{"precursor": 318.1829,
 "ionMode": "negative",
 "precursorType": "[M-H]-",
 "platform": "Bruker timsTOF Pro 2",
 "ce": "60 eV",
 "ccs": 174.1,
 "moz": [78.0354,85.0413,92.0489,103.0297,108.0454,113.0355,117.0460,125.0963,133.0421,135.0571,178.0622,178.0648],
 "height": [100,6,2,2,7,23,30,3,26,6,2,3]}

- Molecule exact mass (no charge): 319.1896
- The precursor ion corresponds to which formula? C17H24N3O3-
- Write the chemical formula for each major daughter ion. 135.0571 C7H7N2O-; 133.0421 C7H5N2O-; 117.0460 C7H5N2-; 113.0355 C4H5N2O2-; 108.0454 C6H6NO-; 85.0413 C3H5N2O-; 78.0354 C5H4N-
- Which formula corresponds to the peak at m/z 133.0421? C7H5N2O-
- How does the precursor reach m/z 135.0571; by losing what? C10H17NO2
- Elemental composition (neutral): C17H25N3O3
- Deduced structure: CC(O)(CNC(=O)CNC(=O)c1cccnc1)C1CCCCC1
